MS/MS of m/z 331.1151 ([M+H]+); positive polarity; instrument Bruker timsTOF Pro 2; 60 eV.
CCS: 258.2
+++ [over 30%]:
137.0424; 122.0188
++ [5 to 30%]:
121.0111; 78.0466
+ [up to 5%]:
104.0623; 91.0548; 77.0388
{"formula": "C14H22N2O3S2", "smiles": "CSc1ccc(CNCCS(=O)(=O)N2CCOCC2)cc1", "name": "{[4-(methylsulfanyl)phenyl]methyl}[2-(morpholine-4-sulfonyl)ethyl]amine"}
